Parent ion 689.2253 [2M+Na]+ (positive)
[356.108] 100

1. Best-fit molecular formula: C18H17F2NO3
2. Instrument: Bruker timsTOF Pro 2
3. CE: 20/40/60 eV combined
4. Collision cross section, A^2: 249.3
